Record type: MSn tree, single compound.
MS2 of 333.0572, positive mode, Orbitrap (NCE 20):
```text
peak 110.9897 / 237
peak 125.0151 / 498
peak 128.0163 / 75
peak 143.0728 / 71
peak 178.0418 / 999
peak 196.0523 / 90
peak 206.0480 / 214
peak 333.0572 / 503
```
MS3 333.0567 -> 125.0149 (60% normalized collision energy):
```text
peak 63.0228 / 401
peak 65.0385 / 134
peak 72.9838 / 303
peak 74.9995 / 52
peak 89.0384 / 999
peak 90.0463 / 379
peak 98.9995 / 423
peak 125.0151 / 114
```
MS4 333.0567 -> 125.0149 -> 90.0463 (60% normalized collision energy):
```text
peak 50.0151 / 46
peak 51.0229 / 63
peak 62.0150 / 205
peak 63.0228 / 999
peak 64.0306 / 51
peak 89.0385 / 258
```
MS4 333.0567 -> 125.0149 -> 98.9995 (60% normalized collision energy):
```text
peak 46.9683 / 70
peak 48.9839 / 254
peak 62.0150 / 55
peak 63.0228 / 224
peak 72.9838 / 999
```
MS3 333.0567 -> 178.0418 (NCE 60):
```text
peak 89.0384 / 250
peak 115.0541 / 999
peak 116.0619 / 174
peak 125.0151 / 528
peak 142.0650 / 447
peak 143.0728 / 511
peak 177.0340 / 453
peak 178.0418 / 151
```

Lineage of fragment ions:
C15H14ClN4OS+ -(C8H8N4OS)-> C7H6Cl+ -(Cl)-> C7H6+
C15H14ClN4OS+ -(C8H8N4OS)-> C7H6Cl+ -(C2H2)-> C5H4Cl+
adduct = [M+H]+
formula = C15H13ClN4OS
smiles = O=C(NCc1cn(Cc2ccccc2Cl)nn1)c1cccs1
